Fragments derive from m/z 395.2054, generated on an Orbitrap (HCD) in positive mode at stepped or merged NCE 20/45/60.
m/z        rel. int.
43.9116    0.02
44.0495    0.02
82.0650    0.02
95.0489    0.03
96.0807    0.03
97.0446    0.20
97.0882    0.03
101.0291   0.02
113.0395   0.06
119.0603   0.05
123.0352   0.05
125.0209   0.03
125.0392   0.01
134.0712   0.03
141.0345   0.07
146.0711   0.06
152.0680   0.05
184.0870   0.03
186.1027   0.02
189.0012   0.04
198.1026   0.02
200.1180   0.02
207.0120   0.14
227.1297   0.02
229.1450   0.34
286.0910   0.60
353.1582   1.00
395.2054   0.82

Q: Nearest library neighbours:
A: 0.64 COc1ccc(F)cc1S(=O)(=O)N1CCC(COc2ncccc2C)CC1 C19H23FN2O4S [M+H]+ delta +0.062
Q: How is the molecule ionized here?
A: [M+H]+
Q: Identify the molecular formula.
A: C20H25F3N4O
Q: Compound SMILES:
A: CC(C)n1c(N2CC3CN(C(=O)CCC(F)(F)F)CC3C2)nc2ccccc21
